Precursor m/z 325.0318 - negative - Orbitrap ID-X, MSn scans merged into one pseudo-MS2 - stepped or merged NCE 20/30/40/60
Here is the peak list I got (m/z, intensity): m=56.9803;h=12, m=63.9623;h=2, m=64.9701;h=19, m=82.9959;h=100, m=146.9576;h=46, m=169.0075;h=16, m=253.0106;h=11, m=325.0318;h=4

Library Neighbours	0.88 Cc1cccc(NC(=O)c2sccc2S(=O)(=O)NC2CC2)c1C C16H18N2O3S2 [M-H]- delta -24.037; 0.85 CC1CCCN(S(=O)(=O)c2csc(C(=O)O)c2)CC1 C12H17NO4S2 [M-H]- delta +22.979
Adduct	[M-H]-
Candidate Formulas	C13H14N2O4S2 (-1.3 ppm), C14H7FN6OS (+1.4 ppm), C11H8F2N6O2S (-2.1 ppm); 54 CHNOPSFCl formulas within 5 ppm
Formula	C13H14N2O4S2
Fragments	253.0106 C10H9N2O2S2-; 169.0075 C6H5N2O2S-; 146.9576 C4H3O2S2-; 82.9959 C4H3S-; 64.9701 HO2S-
Smiles	CC(C(=O)O)N(Cc1cccnc1)S(=O)(=O)c1ccsc1
Name	2-{N-[(pyridin-3-yl)methyl]thiophene-3-sulfonamido}propanoic acid
